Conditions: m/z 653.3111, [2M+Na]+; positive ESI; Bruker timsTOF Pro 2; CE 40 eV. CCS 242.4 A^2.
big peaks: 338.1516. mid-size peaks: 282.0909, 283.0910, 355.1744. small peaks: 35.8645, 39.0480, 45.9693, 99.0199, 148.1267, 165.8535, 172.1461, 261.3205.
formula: C14H25N3O3S
smiles: CC(C)n1nccc1C(=O)N(CCS(C)(=O)=O)C(C)(C)C
name: N-tert-butyl-N-(2-methanesulfonylethyl)-1-(propan-2-yl)-1H-pyrazole-5-carboxamide
